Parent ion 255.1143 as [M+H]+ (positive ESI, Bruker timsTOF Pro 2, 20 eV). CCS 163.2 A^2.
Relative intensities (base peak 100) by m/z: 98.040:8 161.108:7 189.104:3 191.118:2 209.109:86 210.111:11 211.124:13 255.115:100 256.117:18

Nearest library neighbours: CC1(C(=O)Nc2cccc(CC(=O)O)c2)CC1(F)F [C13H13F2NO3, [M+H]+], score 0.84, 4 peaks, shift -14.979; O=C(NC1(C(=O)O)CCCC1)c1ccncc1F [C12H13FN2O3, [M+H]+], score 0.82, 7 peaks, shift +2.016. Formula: C12H15FN2O3. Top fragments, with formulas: 211.124 C11H16FN2O+; 209.109 C11H14FN2O+; 98.040 C5H5FN+. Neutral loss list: CO2 (carbon dioxide) to 211.124; CH2O2 (formic acid (or H2O + CO)) to 209.109. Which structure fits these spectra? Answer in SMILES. CCC(C)C(NC(=O)c1ccncc1F)C(=O)O.
